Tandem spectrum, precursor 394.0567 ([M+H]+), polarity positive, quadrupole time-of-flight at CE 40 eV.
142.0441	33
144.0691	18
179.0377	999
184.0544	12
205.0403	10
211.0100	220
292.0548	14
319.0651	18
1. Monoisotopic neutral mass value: 393.0485
2. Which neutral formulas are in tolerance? C16H16ClN5OS2 (+2.4 ppm), C11H13F5N3O5P (-4.8 ppm), C15H9F2N5O6 (-6.8 ppm), C16H10ClF6N3 (+6.8 ppm); 194 CHNOPSFCl formulas within 10 ppm
3. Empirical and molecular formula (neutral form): C16H16ClN5OS2
4. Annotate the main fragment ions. 179.0377 C9H8ClN2+; 142.0441 C5H8N3S+
5. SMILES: CC(=O)N(c1nnc(SCc2nc3cc(Cl)ccc3n2C)s1)C1CC1
